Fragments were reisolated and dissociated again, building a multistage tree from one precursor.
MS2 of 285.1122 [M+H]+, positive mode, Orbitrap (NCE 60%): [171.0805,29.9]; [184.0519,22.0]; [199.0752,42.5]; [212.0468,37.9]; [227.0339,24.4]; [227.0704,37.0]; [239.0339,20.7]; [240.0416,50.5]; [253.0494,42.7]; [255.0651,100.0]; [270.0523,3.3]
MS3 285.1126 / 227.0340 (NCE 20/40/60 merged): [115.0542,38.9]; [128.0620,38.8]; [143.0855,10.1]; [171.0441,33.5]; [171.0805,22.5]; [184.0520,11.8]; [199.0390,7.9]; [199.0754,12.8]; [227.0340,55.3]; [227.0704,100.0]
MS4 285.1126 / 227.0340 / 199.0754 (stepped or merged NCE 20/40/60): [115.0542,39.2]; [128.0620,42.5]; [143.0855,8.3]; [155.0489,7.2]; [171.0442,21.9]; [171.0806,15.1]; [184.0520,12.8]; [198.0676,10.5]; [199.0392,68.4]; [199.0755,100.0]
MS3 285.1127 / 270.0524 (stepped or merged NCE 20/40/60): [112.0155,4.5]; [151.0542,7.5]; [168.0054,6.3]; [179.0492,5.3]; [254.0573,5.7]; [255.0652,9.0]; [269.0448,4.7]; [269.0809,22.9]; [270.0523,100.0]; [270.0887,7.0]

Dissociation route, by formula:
C17H17O4+, minus C4H10 gives C13H7O4+
formula	C17H16O4
smiles	O=c1ccc2c(OC)c3ccoc3c(C(C)(C)C=C)c2o1
name	Furopinnarin
